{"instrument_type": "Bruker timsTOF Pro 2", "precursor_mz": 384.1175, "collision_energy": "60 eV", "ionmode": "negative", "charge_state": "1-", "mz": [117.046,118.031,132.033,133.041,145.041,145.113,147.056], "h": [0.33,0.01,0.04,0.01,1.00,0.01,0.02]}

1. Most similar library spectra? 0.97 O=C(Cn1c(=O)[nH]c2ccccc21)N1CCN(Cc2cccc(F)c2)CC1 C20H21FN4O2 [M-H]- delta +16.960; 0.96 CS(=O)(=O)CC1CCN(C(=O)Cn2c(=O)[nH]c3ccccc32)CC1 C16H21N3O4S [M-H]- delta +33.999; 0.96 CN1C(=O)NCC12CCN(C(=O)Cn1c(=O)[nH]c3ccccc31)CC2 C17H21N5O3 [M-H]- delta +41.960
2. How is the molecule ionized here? [M-H]-
3. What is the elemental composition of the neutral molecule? C17H18F3N3O4
4. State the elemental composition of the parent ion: C17H17F3N3O4-
5. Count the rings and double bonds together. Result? 9
6. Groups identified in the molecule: amide; benzene ring; morpholine; trifluoromethyl
7. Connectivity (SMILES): CC1CN(C(=O)Cn2c(=O)c(=O)[nH]c3ccccc32)CC(CC(F)(F)F)O1
